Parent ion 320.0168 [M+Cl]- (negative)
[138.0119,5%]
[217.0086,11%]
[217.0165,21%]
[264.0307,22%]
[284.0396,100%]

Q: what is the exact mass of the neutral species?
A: 285.0480
Q: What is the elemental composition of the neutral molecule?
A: C12H10ClF2N3O
Q: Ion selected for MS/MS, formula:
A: C12H10Cl2F2N3O-
Q: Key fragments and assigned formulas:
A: 284.0396 C12H9ClF2N3O-, 217.0165 C11H6ClN2O-, 138.0119 C7H5ClN-
Q: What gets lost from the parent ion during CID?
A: ClH (hydrogen chloride) to 284.0396
Q: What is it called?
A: 3-chloro-N-[1-(difluoromethyl)-1H-pyrazol-4-yl]-4-methylbenzamide
Q: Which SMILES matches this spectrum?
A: c1c(C(=O)Nc2cnn(C(F)F)c2)ccc(C)c1Cl
Q: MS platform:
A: Bruker timsTOF Pro 2
Q: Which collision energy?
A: 20/40 eV combined
Q: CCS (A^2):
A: 168.9
